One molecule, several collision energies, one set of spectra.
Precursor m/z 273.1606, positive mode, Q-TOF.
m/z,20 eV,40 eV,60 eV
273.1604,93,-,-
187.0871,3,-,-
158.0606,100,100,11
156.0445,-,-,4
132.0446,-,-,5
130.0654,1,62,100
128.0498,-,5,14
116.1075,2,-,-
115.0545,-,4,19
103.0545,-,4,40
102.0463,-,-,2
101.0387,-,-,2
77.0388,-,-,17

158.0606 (C10H8NO+) rules the low-energy spectrum, and 130.0654 (C9H8N+) rules the high-energy one.
Q: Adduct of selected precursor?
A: [M+H]+
Q: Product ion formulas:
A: 158.0606 C10H8NO+; 130.0654 C9H8N+; 128.0498 C9H6N+; 77.0388 C6H5+
Q: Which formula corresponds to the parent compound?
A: C16H20N2O2
Q: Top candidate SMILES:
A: Oc1nc2ccccc2cc1CNCCC1CCCO1
